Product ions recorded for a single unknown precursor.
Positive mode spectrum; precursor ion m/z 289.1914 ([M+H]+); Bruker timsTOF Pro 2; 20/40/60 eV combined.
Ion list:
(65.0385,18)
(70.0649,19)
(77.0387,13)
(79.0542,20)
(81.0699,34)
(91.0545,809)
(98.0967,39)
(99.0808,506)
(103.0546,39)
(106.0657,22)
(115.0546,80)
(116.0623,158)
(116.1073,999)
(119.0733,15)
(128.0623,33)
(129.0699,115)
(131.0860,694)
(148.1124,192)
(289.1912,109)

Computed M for [M+H]+: 289.1914 - 1.0073 = 288.1841
Within 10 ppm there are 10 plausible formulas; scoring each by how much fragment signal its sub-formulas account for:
C17H24N2O2 +1.2 ppm, 100%
C14H25FN2O3 -2.8 ppm, 43%
C10H21FN8O +6.6 ppm, 76%
Top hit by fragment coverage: C17H24N2O2 [+1.2 ppm, RDBE 7]
My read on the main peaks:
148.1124 C10H14N+, loss of C7H11NO2
131.0860 C10H11+, loss of C7H14N2O2
129.0699 C10H9+, loss of C7H16N2O2
116.1073 C6H14NO+, loss of C11H11NO
116.0623 C9H8+, loss of C8H17N2O2
115.0546 C9H7+, loss of C8H18N2O2
99.0808 C6H11O+, loss of C11H14N2O
98.0967 C6H12N+, loss of C11H13NO2
91.0545 C7H7+, loss of C10H18N2O2; benzyl/tropylium
Here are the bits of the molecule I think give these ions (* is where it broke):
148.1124 *NC(c1ccccc1)C1CC1
131.0860 *C(c1ccccc1)C1CC1
129.0699 *C(c1ccccc1)C1CC1
116.1073 *NC(C)C1CCCO1
This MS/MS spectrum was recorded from C1CCOC1C(C)NC(=O)NC(c1ccccc1)C1CC1, which has the formula C17H24N2O2.
